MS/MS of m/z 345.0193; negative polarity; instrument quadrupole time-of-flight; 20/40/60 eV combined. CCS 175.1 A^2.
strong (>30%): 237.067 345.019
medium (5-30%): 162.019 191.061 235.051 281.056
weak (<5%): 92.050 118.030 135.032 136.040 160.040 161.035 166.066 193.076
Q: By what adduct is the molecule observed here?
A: [M-H]-
Q: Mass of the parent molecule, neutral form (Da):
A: 346.0260
Q: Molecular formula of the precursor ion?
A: C15H9N2O6S-
Q: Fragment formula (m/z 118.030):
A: C7H4NO-
Q: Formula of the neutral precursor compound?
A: C15H10N2O6S
Q: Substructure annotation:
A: carboxylic acid; imide; aniline nitrogen; sulfonamide; benzene ring
Q: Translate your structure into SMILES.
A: c12cc(S(=O)(=O)Nc3ccc(C(=O)O)cc3)ccc1C(=O)NC2=O
Q: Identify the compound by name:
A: 4-(1,3-dioxo-2,3-dihydro-1H-isoindole-5-sulfonamido)benzoic acid
